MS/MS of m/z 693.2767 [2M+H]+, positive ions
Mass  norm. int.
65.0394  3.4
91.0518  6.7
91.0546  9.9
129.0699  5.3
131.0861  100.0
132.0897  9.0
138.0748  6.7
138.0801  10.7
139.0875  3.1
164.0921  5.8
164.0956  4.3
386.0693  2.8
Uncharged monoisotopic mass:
346.1351
What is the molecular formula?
C18H22N2O3S
MS2 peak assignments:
164.0956 C9H12N2O+; 138.0801 C7H10N2O+; 131.0861 C10H11+; 129.0699 C10H9+; 91.0546 C7H7+
Can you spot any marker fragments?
91.0546 = benzyl/tropylium
Top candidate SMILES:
COc1cc(NC2CC(c3ccccc3)C2)ccc1NS(C)(=O)=O
Title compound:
N-{2-methoxy-4-[(3-phenylcyclobutyl)amino]phenyl}methanesulfonamide
Which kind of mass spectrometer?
Bruker timsTOF Pro 2
Energy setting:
60 eV
CCS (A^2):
258.7
